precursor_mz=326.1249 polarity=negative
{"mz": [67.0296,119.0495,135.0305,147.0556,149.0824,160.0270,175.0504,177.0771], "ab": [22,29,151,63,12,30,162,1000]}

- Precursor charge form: [M-H]-
- What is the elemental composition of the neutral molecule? C16H17N5O3
- Proposed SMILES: COc1cccc(-c2nnc(NC(=O)c3ccnn3C(C)C)o2)c1
- MS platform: Orbitrap ID-X
- CE: NCE 45
